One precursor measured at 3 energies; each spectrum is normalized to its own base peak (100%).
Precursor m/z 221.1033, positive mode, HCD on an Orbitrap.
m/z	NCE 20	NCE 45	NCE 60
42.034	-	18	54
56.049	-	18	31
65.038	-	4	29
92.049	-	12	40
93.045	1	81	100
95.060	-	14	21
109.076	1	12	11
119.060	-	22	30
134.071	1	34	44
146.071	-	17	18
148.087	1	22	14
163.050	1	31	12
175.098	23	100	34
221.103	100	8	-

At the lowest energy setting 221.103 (C10H13N4O2+) is the base peak; at the highest, 93.045 (C5H5N2+) is.
What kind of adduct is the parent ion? [M+H]+. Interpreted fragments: 175.098 C9H11N4+, 146.071 C8H8N3+, 95.060 C5H7N2+, 93.045 C5H5N2+. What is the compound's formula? C10H12N4O2. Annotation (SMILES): Cc1nn(C)cc1-c1ccn(CC(=O)O)n1.
